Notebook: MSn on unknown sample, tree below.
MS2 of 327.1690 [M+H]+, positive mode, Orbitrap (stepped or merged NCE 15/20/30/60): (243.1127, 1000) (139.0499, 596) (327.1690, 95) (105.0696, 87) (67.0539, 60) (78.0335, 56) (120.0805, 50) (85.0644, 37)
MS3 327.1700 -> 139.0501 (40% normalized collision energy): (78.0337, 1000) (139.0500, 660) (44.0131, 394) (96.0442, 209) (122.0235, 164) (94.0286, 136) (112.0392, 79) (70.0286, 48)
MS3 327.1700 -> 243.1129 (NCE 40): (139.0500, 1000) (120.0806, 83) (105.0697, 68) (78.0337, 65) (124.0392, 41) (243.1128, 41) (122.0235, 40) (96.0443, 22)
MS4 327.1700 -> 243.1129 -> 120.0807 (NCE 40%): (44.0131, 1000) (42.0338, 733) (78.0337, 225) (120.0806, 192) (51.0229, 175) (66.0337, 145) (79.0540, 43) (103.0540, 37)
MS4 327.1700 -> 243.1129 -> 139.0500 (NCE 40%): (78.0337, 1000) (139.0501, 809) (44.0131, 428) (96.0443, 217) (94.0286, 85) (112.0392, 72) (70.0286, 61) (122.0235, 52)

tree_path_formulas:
C19H23N2O3+ -(C13H16O)-> C6H7N2O2+
C19H23N2O3+ -(C5H8O)-> C14H15N2O2+ -(C6H5NO2)-> C8H10N+
C19H23N2O3+ -(C5H8O)-> C14H15N2O2+ -(C8H8)-> C6H7N2O2+
- Molecular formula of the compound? C19H22N2O3
- Structure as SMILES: CC(NC(=O)c1ccc(OC2CCOCC2)nc1)c1ccccc1
- What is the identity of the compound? 6-(oxan-4-yloxy)-N-(1-phenylethyl)pyridine-3-carboxamide
